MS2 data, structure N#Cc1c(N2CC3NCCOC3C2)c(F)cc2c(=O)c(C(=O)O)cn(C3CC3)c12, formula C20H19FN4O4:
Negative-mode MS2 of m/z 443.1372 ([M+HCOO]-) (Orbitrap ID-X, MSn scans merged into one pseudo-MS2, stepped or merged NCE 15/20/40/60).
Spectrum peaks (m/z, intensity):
44.9976	30	CHO2-
201.0340	2
214.0418	5	C11H5FN3O-
223.0550	2
226.0413	23
240.0571	4
254.0725	8
288.1143	4
313.1093	25
353.1402	100	C19H18FN4O2-
371.1509	5	C19H20FN4O3-
397.1300	58	C20H18FN4O4-
399.1456	3	C20H20FN4O4-
